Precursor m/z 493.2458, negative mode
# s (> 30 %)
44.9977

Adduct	[M+HCOO]-
Neutral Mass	448.2474
Formula	C26H32N4O3
Precursor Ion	C27H33N4O5-
Groups	amide; lactam; tertiary amine; benzene ring
Smiles	NC(=O)CN1CCCN(C(=O)C2CCC(=O)N(Cc3ccccc3)C2c2ccccc2)CC1
Instrument	Orbitrap ID-X
Collision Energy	NCE 20%
